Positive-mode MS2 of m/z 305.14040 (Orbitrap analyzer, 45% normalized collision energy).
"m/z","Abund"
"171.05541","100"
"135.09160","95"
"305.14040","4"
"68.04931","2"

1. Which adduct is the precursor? [M+H]+
2. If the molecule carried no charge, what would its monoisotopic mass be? 304.1324
3. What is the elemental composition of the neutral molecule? C18H16N4O
4. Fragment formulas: 171.05541 C10H7N2O+, 135.09160 C8H11N2+
5. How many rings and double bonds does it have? 13
6. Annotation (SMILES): Cc1cc(C(=O)Nc2cccc3ncccc23)nc(C2CC2)n1
